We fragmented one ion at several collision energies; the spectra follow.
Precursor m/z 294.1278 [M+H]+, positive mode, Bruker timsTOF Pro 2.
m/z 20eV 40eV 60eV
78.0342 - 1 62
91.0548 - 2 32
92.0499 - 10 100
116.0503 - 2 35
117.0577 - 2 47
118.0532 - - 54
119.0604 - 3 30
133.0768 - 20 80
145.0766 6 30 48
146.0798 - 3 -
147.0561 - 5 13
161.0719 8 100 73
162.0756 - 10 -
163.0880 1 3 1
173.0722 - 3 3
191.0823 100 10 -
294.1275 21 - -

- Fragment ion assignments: 191.0823 C10H11N2O2+, 161.0719 C9H9N2O+, 147.0561 C8H7N2O+, 145.0766 C9H9N2+, 133.0768 C8H9N2+, 119.0604 C7H7N2+, 118.0532 C7H6N2+, 117.0577 C8H7N+
- Molecular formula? C14H19N3O2S
- SMILES: O=C(c1cccnc1N1CCOCC1)N1CCSCC1
